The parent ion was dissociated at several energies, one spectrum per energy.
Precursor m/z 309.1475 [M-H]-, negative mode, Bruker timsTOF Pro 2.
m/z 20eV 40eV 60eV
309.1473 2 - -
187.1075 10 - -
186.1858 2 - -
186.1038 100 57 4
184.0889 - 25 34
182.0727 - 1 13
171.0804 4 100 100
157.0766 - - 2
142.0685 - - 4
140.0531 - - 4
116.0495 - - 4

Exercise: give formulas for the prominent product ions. 186.1038 C11H12N3-
Formula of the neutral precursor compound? C16H18N6O
Tentative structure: Cc1ccccc1-c1cc(NC(=O)Nc2cnn(C)c2)n(C)n1
